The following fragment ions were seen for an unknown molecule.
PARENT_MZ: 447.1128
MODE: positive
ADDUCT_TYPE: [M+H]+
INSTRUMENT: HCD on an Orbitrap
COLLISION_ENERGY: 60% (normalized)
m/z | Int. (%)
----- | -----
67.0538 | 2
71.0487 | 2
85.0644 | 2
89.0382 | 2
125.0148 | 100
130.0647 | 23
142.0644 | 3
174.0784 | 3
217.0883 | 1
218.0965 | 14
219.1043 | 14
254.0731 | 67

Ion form [M+H]+; neutral M computed as 447.1128 - 1.0073 = 446.1055.
167 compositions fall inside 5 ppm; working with C22H23ClN2O4S (-2.7 ppm; RDBE 12).
Breaking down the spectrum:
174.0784 C10H10N2O+, loss of C12H14ClO3S
130.0647 C9H8N+, loss of C13H16ClNO4S
125.0148 C7H6Cl+, loss of C15H18N2O4S; chlorobenzyl
Fragment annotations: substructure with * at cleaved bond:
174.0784 *NC(=O)Cn1cc(*)c2ccccc21
130.0647 *Cn1cc(*)c2ccccc21
125.0148 *Cc1ccccc1Cl
Record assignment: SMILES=O=C(Cn1cc(S(=O)(=O)Cc2ccccc2Cl)c2ccccc21)NCC1CCCO1; formula=C22H23ClN2O4S
